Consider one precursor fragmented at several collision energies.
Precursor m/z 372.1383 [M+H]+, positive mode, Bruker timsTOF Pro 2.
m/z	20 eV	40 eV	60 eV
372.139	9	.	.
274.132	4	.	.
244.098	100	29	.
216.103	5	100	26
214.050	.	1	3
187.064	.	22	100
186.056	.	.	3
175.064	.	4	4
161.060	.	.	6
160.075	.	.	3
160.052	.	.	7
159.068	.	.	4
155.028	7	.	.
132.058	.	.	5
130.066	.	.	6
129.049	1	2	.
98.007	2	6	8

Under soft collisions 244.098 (C14H14NO3+) leads; under hard collisions 187.064 (C11H9NO2+) leads.
MS2 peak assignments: 244.098 C14H14NO3+; 216.103 C13H14NO2+; 187.064 C11H9NO2+
State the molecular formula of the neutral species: C19H21N3O3S
SMILES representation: CCOc1cc2c(c3[nH]c(C(=O)N(C)Cc4cscn4)cc13)OC(C)C2
